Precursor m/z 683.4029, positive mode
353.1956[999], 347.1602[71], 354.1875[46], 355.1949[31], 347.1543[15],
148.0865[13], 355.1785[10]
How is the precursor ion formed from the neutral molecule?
[2M+Na]+
Computed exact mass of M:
330.2056
Top-ranked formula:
C18H26N4O2
Fragment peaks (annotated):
353.1956 C18H26N4NaO2+
Structure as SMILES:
Cc1cc2c(o1)CC(C)(C)CC2NC(=O)N(C)Cc1cnn(C)c1
Which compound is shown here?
3-methyl-3-[(1-methyl-1H-pyrazol-4-yl)methyl]-1-(2,6,6-trimethyl-4,5,6,7-tetrahydro-1-benzofuran-4-yl)urea
Which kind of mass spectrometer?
Bruker timsTOF Pro 2
Energy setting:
40 eV
CCS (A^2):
259.5
